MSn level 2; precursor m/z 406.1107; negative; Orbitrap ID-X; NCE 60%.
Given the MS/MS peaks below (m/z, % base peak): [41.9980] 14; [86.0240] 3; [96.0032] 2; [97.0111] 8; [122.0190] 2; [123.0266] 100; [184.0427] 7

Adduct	[M-H]-
Formula	C23H21NO4S
Smiles	O=C(O)CC(Cc1cccs1)NC(=O)OCC1c2ccccc2-c2ccccc21
